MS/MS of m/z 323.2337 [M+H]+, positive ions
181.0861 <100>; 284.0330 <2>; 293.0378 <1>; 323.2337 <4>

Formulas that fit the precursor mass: C11H30N8OS (+0.3 ppm), C18H30N2O3 (+2.4 ppm), C16H35O4P (-2.7 ppm), C17H35ClO3 (-3.3 ppm); 6 CHNOPSFCl formulas within 5 ppm
Chemical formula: C18H30N2O3
Unsaturation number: 5
Structural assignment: CCC(C)N1CCN(Cc2cc(OC)c(OC)c(OC)c2)CC1
Which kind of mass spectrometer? Orbitrap ID-X
CE: NCE 20
